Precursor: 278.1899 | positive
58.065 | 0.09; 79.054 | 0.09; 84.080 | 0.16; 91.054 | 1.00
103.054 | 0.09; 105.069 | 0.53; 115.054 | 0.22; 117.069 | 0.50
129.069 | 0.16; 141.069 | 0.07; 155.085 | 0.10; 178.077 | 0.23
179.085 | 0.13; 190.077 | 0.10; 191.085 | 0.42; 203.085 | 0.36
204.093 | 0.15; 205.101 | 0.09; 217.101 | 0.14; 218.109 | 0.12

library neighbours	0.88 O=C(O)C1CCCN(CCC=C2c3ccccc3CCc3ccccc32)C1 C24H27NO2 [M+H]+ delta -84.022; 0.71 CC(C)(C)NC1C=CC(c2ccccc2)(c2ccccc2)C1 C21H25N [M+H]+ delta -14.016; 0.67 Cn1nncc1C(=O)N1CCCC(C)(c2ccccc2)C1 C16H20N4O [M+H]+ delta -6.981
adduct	[M+H]+
candidate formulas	C10H21F2N7 (-0.1 ppm), C12H27N3O2S (+0.8 ppm), C20H23N (-1.5 ppm)
formula	C20H23N
class	Benzenoids / Dibenzocycloheptenes
smiles	CN(C)CCC=C1c2ccccc2CCc2ccccc21
name	amitriptyline
instrument	Orbitrap ID-X
collision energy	NCE 60
